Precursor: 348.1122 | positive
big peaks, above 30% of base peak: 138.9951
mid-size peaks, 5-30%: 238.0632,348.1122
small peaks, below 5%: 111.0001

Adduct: [M+H]+
Formula: C17H18ClN3O3
Fragments: 238.0632 C12H13ClNO2+; 138.9951 C7H4ClO+
Groups: amide, benzene ring, morpholine, aryl chloride
Smiles: CC1OCCN(C(=O)c2ccc(Cl)cc2)C1c1nc(C2CC2)no1
Instrument: Bruker timsTOF Pro 2
Collision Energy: 20 eV
Ccs: 181.4
